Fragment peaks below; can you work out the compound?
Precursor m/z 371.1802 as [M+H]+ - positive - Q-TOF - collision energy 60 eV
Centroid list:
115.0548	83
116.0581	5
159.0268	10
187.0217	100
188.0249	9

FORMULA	C21H26N2O2S
SMILES	C1(C)CN(C2CCN(C(=O)c3ccc(-c4ccccc4)s3)CC2)CCO1
